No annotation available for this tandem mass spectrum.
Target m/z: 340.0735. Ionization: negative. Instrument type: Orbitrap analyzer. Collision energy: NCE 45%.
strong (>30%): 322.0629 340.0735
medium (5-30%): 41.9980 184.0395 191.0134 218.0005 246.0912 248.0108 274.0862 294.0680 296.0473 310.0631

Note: [M-H]- assumed; M = 340.0735 + 1.0073 = 341.0808 Da.
Accurate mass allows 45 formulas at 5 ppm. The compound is C19H16ClNO3 (-3.2 ppm, 12 rings plus double bonds).
Formulas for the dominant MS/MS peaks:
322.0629 C19H13ClNO2-, loss of water (H2O)
310.0631 C18H13ClNO2-, loss of formaldehyde (CH2O)
294.0680 C18H13ClNO-, loss of CH2O2
246.0912 C17H12NO-, loss of C2H3ClO2
218.0005 C11H5ClNO2-, loss of C8H10O
Pieces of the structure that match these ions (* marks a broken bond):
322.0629 *Cc1ccc(-c2ccc(NC(=O)c3cccc(C)c3)cc2Cl)o1
310.0631 *c1ccc(-c2ccc(NC(=O)c3cccc(C)c3)cc2Cl)o1
218.0005 *C(=O)Nc1ccc(-c2ccc(*)o2)c(Cl)c1
The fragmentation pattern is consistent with Cc1cccc(C(=O)Nc2ccc(-c3ccc(CO)o3)c(Cl)c2)c1, formula C19H16ClNO3.
